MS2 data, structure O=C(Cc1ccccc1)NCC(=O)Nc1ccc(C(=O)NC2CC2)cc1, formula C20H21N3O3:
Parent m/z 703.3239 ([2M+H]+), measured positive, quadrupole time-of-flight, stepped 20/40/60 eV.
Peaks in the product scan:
# low, below 5%
148.076 [C9H10NO+]
# mid, 5-30%
176.070 [C10H10NO2+]; 177.067 [C9H9N2O2+]; 234.125 [C12H16N3O2+]
# high, above 30% of base peak
120.045 [C7H6NO+]; 177.103 [C10H13N2O+]; 295.108 [C17H15N2O3+]; 352.167 [C20H22N3O3+]
